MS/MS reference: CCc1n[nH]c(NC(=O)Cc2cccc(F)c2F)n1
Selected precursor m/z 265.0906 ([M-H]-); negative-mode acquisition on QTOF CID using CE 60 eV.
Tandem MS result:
  87.024|5 C7H3-
  96.044|3
  105.015|3 C7H2F-
  107.031|14 C7H4F-
  111.068|4 C4H7N4-
  113.003|3 C8HO-
  122.023|100 C4H2N4O-
  127.036|17 C7H5F2-
  133.009|3 C8H2FO-
  137.047|34 C5H5N4O-
  153.016|4 C8H3F2O-
CCS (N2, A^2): 160.2
